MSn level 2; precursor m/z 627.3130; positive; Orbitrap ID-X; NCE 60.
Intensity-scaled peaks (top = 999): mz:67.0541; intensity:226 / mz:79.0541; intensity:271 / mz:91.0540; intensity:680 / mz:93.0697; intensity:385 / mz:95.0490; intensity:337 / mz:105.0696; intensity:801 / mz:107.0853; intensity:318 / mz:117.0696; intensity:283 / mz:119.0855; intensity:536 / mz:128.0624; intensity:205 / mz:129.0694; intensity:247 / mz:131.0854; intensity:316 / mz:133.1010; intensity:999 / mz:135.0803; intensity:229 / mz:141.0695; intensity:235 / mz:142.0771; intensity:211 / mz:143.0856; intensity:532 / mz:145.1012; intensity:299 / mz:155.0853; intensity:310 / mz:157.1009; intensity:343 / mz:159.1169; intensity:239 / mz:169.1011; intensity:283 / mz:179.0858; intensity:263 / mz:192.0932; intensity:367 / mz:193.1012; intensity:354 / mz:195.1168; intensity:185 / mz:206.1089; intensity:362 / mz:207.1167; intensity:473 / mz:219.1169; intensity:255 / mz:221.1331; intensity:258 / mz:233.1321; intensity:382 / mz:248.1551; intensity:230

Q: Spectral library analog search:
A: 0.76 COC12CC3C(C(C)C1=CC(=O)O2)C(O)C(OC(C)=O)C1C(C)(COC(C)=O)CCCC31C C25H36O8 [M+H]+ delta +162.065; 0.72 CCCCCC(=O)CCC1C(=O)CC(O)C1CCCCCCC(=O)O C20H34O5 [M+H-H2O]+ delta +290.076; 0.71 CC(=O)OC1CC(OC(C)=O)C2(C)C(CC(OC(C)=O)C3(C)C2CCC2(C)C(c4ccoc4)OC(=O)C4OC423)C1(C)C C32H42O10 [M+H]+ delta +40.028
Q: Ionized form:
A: [M+Na]+
Q: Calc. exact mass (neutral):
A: 604.3247
Q: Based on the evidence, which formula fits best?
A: C33H48O10
Q: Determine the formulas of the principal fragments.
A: 133.1010 C10H13+; 131.0854 C10H11+; 119.0855 C9H11+; 107.0853 C8H11+; 105.0696 C8H9+; 95.0490 C6H7O+; 93.0697 C7H9+; 91.0540 C7H7+
Q: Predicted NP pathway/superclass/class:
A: Terpenoids > Diterpenoids > Taxane diterpenoids
Q: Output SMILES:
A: C=C1C(OC(C)=O)CCC2(C)C(OC(C)=O)C(OC(C)=O)C3=C(C)CC(OC(=O)C(C)CC)C(C(OC(C)=O)C12)C3(C)C
Q: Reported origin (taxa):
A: Taxus wallichiana
